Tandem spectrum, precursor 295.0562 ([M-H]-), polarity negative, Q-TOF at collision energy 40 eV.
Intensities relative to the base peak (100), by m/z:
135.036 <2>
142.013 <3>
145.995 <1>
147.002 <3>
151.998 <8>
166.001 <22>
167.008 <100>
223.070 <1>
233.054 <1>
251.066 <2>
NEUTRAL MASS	296.0631
PRECURSOR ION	C13H12FN2O3S-
FRAGMENTS	167.008 C7H4FN2S-, 166.001 C7H3FN2S-, 151.998 C7H3FNS-
FORMULA	C13H13FN2O3S
RDBE	8
GROUPS	carboxylic acid, alcohol, benzene ring, thiazole, aryl fluoride
SMILES	O=C(O)C1CC(O)C(Nc2nc3cccc(F)c3s2)C1
